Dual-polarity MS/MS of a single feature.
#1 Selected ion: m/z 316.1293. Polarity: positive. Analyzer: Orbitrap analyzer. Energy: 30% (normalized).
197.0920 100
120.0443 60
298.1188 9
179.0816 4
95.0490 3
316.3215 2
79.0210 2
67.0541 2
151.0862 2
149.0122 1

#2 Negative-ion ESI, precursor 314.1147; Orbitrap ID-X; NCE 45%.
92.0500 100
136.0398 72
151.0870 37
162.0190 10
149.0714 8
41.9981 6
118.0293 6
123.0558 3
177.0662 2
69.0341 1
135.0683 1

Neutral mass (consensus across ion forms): 315.1220 from 316.1293 as [M+H]+; 315.1220 from 314.1147 as [M-H]-
Give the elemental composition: C16H17N3O4
Product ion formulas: from the [M-H]- precursor, 162.0190 C8H4NO3-, 151.0870 C8H11N2O-, 149.0714 C8H9N2O-, 136.0398 C7H6NO2-, 92.0500 C6H6N-
Structure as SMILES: CCc1n[nH]c(=O)c(C(=O)Nc2ccc(C(=O)O)cc2)c1CC
